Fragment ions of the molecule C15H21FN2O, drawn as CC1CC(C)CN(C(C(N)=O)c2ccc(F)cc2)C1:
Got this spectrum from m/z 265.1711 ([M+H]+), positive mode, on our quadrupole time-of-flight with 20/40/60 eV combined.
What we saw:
124.0562/100 "C7H7FN+"; 265.1717/77 "C15H22FN2O+"; 220.1503/73 "C14H19FN+"; 97.0452/32 "C6H6F+"; 114.1283/30 "C7H16N+"; 152.0512/15 "C8H7FNO+"; 109.0452/11 "C7H6F+"; 77.0385/5 "C6H5+"; 112.1125/4 "C7H14N+"
CCS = 160.6
